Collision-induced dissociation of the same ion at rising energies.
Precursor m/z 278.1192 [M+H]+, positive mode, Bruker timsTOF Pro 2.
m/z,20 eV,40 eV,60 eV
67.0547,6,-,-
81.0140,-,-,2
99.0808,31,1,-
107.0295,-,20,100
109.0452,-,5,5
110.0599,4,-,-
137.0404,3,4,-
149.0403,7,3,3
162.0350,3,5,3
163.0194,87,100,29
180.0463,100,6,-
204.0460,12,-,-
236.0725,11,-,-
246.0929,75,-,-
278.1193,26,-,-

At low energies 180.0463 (C9H7FNO2+) dominates the spectrum; 107.0295 (C7H4F+) does so at high energies.
Q: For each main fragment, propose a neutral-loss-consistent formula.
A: 246.0929 C14H13FNO2+; 236.0725 C12H11FNO3+; 204.0460 C11H7FNO2+; 180.0463 C9H7FNO2+; 163.0194 C9H4FO2+; 107.0295 C7H4F+; 99.0808 C6H11O+
Q: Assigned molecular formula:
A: C15H16FNO3
Q: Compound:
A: N-(1-cyclopropyl-2-methoxyethyl)-5-fluoro-1-benzofuran-2-carboxamide
Q: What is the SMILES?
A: COCC(NC(=O)c1cc2cc(F)ccc2o1)C1CC1
